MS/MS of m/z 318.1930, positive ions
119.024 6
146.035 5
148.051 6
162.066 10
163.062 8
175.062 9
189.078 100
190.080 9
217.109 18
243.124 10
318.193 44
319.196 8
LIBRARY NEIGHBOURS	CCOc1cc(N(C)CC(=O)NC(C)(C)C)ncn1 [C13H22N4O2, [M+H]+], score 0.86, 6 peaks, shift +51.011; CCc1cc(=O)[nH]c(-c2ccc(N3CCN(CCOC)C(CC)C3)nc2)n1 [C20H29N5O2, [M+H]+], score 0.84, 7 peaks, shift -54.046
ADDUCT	[M+H]+
CANDIDATE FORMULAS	C16H23N5O2 (+1.7 ppm), C14H28N3O3P (-3.5 ppm), C11H24ClN9 (+4.4 ppm), C11H23F4N5O (+5.8 ppm); 15 CHNOPSFCl formulas within 10 ppm
FORMULA	C16H23N5O2
RDBE	8
SMILES	CCC1CN(c2nccc3c(=O)[nH]cnc23)CCN1CCOC
INSTRUMENT	Bruker timsTOF Pro 2
COLLISION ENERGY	20/40/60 eV combined
CCS	177.3
